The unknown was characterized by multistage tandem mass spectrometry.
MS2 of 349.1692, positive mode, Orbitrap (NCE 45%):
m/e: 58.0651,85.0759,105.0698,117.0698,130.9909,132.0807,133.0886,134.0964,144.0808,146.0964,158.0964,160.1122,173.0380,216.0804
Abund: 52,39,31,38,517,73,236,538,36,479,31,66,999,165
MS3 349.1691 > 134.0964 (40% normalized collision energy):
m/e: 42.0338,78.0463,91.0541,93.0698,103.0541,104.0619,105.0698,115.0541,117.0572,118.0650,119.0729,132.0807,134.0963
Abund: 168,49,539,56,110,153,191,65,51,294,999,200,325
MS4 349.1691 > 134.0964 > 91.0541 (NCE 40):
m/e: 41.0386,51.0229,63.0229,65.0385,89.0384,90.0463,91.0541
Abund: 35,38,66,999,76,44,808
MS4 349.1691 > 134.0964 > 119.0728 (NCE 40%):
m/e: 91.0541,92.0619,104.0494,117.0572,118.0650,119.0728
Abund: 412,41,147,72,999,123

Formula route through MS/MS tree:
C17H25N4O2S+ -(C8H13N3O2S)-> C9H12N+ -(C2H5N)-> C7H7+
C17H25N4O2S+ -(C8H13N3O2S)-> C9H12N+ -(CH3)-> C8H9N+
Q: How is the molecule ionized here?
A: [M+H]+
Q: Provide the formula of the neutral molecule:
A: C17H24N4O2S
Q: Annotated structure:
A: CC(C)n1cc(S(=O)(=O)N2CCN(C)CC2c2ccccc2)cn1
